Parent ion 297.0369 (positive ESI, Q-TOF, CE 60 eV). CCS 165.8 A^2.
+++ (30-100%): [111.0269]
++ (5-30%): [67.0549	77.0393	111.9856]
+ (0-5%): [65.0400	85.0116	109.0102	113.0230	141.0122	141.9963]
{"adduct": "[M+H]+", "formula": "C12H12N2O3S2", "smiles": "CC(C(=O)NCc1nc(C(=O)O)cs1)c1cccs1"}
